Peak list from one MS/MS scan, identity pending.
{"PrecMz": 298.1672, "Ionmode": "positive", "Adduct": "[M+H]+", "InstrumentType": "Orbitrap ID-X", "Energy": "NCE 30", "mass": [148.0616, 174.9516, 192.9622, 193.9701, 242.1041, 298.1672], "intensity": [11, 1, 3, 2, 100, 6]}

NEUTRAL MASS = 297.1590
FORMULA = C16H19N5O
GROUPS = phenol, benzene ring, pyrazole, pyrimidine
SMILES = CC(C)(C)n1nc(Cc2ccccc2O)c2c(N)ncnc21
NAME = 2OH-BNPP1
